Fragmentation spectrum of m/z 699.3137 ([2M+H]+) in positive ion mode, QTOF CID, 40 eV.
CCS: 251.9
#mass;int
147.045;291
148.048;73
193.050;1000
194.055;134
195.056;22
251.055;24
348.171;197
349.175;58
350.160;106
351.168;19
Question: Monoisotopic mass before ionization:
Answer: 349.1525
Question: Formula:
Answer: C18H23NO6
Question: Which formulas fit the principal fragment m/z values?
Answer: 350.160 C18H24NO6+; 193.050 C10H9O4+; 147.045 C9H7O2+
Question: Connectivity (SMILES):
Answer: COc1cc(C(=O)OCC(=O)N2CCC(C)CC2)cc2c1OCCO2
